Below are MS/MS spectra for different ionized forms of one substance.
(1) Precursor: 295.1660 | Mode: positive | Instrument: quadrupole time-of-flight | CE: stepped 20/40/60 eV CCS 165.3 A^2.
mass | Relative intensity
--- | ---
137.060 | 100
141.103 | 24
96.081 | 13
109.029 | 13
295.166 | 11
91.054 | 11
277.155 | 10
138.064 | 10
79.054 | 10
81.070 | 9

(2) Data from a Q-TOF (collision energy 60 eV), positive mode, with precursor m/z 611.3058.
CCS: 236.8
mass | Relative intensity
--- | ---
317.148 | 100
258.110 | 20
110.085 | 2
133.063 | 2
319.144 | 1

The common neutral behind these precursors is 294.1587 from 295.1660 as [M+H]+; 294.1583 from 611.3058 as [2M+Na]+.
{"formula": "C15H22N2O4", "fragments": "from the [M+H]+ precursor, 141.103 C7H13N2O+; 137.060 C8H9O2+; 109.029 C6H5O2+; 96.081 C6H10N+; 91.054 C7H7+", "smiles": "CCCc1occc1C(=O)N1CCCC(O)(CC(N)=O)C1"}
